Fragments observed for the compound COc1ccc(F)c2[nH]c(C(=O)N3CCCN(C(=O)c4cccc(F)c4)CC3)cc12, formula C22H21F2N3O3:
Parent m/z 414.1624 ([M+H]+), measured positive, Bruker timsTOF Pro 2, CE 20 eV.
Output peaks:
abundant [>30%]: [192.046 [C10H7FNO2+] 223.125 [C12H16FN2O+] 249.104 414.163 [C22H22F2N3O3+]]
less abundant [5-30%]: [123.025 [C7H4FO+]]
